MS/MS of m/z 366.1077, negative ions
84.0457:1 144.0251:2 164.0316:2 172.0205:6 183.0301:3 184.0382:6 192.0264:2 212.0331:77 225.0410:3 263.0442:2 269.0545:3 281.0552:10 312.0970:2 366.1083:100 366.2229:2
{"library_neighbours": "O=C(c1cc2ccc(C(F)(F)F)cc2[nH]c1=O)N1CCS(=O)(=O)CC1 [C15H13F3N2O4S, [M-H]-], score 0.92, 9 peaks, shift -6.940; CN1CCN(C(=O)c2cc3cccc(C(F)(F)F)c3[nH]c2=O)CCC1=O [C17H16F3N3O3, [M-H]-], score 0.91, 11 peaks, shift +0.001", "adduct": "[M-H]-", "formula": "C17H16F3N3O3", "fragments": "281.0552 C13H8F3N2O2-; 269.0545 C12H8F3N2O2-; 212.0331 C10H5F3NO-; 184.0382 C9H5F3N-; 183.0301 C9H4F3N-; 172.0205 C10H3FNO-", "smiles": "FC(F)(F)c1ccc2cc(C(=O)N3CCC(=O)N(C)CC3)c(=O)[nH]c2c1", "instrument": "Bruker timsTOF Pro 2", "collision_energy": "stepped 20/40/60 eV", "ccs": "182.5"}
